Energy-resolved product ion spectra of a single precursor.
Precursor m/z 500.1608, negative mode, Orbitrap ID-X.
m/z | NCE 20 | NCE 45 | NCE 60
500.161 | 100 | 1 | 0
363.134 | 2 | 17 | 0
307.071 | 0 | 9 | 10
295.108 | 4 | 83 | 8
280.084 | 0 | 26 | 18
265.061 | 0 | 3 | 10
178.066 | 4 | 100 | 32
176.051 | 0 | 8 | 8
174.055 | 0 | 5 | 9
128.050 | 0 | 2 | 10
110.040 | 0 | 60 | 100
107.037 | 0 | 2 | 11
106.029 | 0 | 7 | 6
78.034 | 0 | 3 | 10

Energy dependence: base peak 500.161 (C28H23FN3O5-) at low CE -> 110.040 (C6H5FN-) at high CE.
Which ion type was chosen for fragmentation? [M-H]-. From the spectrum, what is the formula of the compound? C28H24FN3O5. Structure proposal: COc1cc2nccc(Oc3ccc(NC(=O)C4(C(=O)Nc5ccc(F)cc5)CC4)cc3)c2cc1OC. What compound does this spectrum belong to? Cabozantinib.
